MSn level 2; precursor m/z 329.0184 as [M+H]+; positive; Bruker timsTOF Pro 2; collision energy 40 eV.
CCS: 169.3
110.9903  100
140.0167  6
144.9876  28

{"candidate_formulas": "C13H13ClN2O2S2 (+1.3 ppm), C10H5F5N2O5 (-2.3 ppm), C9H6FN6O5P (-3.1 ppm), C17H7F2O3P (+3.2 ppm); 118 CHNOPSFCl formulas within 10 ppm", "formula": "C13H13ClN2O2S2", "precursor_ion": "C13H14ClN2O2S2+", "fragments": "144.9876 C6H6ClS+, 140.0167 C6H6NOS+, 110.9903 C5H3OS+", "smiles": "O=C(CNC(=O)c1cccs1)NCCc1ccc(Cl)s1"}
